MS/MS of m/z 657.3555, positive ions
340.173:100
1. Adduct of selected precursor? [2M+Na]+
2. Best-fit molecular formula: C14H22F3N5
3. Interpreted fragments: 340.173 C14H22F3N5Na+
4. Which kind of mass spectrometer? Bruker timsTOF Pro 2
5. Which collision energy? stepped 20/40/60 eV
6. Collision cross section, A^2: 235.9
